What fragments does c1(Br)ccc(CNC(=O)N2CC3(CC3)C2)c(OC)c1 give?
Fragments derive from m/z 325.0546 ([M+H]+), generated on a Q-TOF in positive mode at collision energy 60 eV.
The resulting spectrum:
s [30-100%]: m/z 168.965 [C7H6Br+], 90.048 [C7H6+], 89.039 [C7H5+]
w [0-5%]: m/z 198.976 [C8H8BrO+]
CCS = 170.2
